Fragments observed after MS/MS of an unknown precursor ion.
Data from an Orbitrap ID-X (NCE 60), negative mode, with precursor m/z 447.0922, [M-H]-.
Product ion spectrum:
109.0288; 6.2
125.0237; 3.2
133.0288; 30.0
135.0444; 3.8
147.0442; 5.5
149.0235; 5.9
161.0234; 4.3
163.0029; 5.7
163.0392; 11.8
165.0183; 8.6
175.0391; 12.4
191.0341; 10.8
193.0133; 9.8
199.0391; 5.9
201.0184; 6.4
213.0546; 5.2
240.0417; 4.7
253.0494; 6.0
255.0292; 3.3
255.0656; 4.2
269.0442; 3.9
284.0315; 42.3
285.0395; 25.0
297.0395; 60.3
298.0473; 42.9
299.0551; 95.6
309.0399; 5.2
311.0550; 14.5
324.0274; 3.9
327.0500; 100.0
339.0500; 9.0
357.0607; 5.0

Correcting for [M-H]-, the parent compound comes out at 447.0922 + 1.0073 = 448.0995 Da.
How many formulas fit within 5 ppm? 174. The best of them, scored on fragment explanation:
C18H12N10O5 +0.6 ppm, 100%
C22H21FO7S +0.6 ppm, 99%
C14H17FN6O10 +1.0 ppm, 99%
C21H20O11 -2.4 ppm, 100%
Coverage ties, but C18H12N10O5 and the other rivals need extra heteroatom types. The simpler C21H20O11 is right (-2.4 ppm; RDBE 12).
Annotated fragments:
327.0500 C17H11O7-, loss of C4H8O4
299.0551 C16H11O6-, loss of C5H8O5
298.0473 C16H10O6-, loss of C5H9O5
297.0395 C16H9O6-, loss of C5H10O5
285.0395 C15H9O6-, loss of an anhydrohexose (C6H10O5)
284.0315 C15H8O6-, loss of C6H11O5
133.0288 C8H5O2-, loss of C13H14O9
Substructure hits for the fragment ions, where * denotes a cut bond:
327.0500 *C(O)C(*)c1c(O)cc(O)c2c(=O)cc(-c3ccc(O)c(O)c3)oc12
299.0551 *C(*)c1c(O)cc(O)c2c(=O)cc(-c3ccc(O)c(O)c3)oc12
298.0473 *C(*)c1c(O)cc(O)c2c(=O)cc(-c3ccc(O)c(O)c3)oc12
297.0395 *C(*)c1c(O)cc(O)c2c(=O)cc(-c3ccc(O)c(O)c3)oc12
What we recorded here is Orientin, with formula C21H20O11 and SMILES O=c1cc(-c2ccc(O)c(O)c2)oc2c(C3OC(CO)C(O)C(O)C3O)c(O)cc(O)c12.
Which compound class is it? Flavonoid glycosides
